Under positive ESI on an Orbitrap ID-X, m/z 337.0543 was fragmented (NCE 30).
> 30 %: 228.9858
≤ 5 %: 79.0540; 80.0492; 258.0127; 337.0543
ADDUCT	[M+H]+
NEUTRAL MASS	336.0473
FORMULA	C15H17BrN2O2
FRAGMENTS	228.9858 C9H10BrO2+, 80.0492 C5H6N+
SMILES	COc1cc(CNCc2ccncc2)cc(Br)c1OC
